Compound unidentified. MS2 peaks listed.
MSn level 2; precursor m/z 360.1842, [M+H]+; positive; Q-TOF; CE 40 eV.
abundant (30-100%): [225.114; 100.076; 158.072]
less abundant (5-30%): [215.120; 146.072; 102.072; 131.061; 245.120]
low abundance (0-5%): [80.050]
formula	C18H22FN5O2
smiles	C1(C(=O)N2CCOCC2)CC(F)CN1Cc1nncn1-c1ccccc1
